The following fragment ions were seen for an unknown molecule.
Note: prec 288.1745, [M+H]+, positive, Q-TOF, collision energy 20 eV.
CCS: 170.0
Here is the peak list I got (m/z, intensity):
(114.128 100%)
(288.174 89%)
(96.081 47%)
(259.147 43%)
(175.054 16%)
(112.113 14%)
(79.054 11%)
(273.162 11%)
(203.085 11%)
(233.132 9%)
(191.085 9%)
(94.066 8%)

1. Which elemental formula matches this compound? C13H25N3O2S
2. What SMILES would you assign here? CCC1CCN(S(=O)(=O)NC2CC3(C2)CC3N)CC1
3. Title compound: N-{1-aminospiro[2.3]hexan-5-yl}-4-ethylpiperidine-1-sulfonamide
